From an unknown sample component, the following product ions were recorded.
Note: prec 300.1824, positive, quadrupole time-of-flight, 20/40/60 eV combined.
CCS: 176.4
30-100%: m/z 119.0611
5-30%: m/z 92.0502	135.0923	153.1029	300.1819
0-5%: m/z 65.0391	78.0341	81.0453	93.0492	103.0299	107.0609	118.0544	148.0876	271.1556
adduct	[M+H]+
formula	C16H21N5O
smiles	Cn1cc(CNCC2CCCOC2c2ccn[nH]2)cc1C#N
